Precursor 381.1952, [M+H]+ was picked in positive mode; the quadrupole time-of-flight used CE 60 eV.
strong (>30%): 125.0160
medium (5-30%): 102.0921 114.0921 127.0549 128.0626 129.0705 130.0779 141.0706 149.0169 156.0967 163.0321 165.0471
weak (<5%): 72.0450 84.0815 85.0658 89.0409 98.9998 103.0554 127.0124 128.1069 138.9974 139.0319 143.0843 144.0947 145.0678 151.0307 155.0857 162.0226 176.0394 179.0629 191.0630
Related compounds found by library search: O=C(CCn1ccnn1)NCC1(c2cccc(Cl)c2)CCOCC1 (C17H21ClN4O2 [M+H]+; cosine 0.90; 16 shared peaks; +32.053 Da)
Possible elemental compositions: C18H25F5N2O (-2.1 ppm), C20H29ClN2O3 (+3.3 ppm), C25H29ClO (-7.3 ppm); 68 CHNOPSFCl formulas within 10 ppm
Which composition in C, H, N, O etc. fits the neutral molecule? C20H29ClN2O3
What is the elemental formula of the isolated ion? C20H30ClN2O3+
Loss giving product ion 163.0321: C10H22N2O3
How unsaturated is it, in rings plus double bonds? 7
Inferred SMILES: CC(C)(C)C(=O)NCCC(=O)NCC1(c2ccc(Cl)cc2)CCOCC1
So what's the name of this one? N-[2-({[4-(4-chlorophenyl)oxan-4-yl]methyl}carbamoyl)ethyl]-2,2-dimethylpropanamide
